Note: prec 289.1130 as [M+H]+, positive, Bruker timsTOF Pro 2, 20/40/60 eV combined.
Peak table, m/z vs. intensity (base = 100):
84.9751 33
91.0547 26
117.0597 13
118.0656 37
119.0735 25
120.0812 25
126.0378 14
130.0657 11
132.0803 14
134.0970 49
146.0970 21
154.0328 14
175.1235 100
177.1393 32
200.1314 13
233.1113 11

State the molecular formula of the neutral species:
C14H16N4OS
Output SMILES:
Cc1ccccc1N1CCN(C(=O)c2cnns2)CC1
